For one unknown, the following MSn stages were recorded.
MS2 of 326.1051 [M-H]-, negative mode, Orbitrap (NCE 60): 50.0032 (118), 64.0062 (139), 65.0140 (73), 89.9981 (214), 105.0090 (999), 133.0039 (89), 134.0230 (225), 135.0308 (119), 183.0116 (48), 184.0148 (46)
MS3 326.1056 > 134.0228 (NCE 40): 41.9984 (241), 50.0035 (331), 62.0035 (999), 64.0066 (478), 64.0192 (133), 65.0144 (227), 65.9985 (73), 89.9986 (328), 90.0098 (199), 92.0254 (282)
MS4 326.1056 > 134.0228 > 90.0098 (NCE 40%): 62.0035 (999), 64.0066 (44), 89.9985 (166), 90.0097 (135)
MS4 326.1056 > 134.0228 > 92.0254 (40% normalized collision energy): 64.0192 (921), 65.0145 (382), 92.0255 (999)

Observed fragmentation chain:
C16H13FN5O2- -(C11H11FNO)-> C5H2N4O- -(CH2NO)-> C4N3-
C16H13FN5O2- -(C11H11FNO)-> C5H2N4O- -(CNO)-> C4H2N3-
Q: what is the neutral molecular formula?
C16H14FN5O2
Can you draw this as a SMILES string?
c1nc2n[nH]c(C(=O)N(Cc3ccccc3F)C3CC3)c2c(=O)[nH]1
